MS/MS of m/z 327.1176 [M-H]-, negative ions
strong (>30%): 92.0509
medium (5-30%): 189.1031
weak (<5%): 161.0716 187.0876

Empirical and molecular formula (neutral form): C18H20N2O2S
Assign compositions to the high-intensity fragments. 189.1031 C11H13N2O-; 161.0716 C9H9N2O-; 92.0509 C6H6N-
Which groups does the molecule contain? amide; benzene ring; pyrrolidine; thiophene
Structure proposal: O=C(Nc1ccccc1)C1CCCN1C(=O)CCc1cccs1
Instrument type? Bruker timsTOF Pro 2
CE: 60 eV
Collision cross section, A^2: 179.7
